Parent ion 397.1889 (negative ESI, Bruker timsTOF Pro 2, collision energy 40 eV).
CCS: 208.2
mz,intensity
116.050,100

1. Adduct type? [M+HCOO]-
2. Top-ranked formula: C20H24N4O2
3. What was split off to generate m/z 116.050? C13H19N3O4
4. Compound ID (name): 2-(4-cyanophenyl)-N-{[(2S,3R)-2-(1,3,5-trimethyl-1H-pyrazol-4-yl)oxolan-3-yl]methyl}acetamide
5. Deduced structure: Cc1nn(C)c(C)c1C1OCCC1CNC(=O)Cc1ccc(C#N)cc1
